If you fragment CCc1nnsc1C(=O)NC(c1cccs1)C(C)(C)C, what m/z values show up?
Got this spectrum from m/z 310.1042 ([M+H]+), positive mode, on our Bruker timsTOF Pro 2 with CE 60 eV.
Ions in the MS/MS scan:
High (> 30 %) at m/z 97.0118 [C5H5S+] / 111.0274.
Mid (5–30 %) at m/z 77.0400 / 115.0334 [C4H7N2S+] / 123.0270 / 138.0507 [C8H10S+].
Low (≤ 5 %) at m/z 78.0476 / 85.0118 [C4H5S+] / 91.0555 / 100.0099 [C3H4N2S+] / 105.0705 / 110.0194 / 119.0862 / 125.0425 / 137.0426 [C8H9S+].
